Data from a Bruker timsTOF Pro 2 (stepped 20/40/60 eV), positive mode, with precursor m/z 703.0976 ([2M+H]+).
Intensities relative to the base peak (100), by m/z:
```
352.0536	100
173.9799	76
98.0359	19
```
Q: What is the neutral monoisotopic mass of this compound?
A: 351.0460
Q: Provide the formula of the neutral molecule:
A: C13H13N5O3S2
Q: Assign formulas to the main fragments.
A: 173.9799 C4H4N3OS2+
Q: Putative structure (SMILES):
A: NC(=O)C1CN(C(=O)CSc2nnc(N)s2)c2ccccc2O1
